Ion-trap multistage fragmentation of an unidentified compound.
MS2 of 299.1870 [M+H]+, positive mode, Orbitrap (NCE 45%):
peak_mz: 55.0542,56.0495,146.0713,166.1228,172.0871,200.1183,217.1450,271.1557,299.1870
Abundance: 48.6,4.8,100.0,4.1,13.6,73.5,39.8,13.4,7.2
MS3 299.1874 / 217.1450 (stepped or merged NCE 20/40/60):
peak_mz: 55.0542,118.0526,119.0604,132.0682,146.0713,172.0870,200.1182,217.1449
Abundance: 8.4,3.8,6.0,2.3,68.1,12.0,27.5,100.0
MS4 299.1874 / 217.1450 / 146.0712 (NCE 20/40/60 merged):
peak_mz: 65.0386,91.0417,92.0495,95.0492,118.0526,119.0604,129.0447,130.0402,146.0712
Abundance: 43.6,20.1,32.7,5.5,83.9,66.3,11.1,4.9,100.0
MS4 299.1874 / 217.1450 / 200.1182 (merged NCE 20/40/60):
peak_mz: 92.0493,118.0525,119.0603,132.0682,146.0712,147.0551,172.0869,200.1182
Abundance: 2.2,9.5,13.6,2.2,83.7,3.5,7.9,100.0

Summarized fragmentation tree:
C17H23N4O+, minus C5H6O gives C12H17N4+, minus C4H9N gives C8H8N3+
C17H23N4O+, minus C5H6O gives C12H17N4+, minus H3N gives C12H14N3+
formula: C17H22N4O
smiles: O=C(NC1CCN(c2nc3ccccc3[nH]2)CC1)C1CCC1
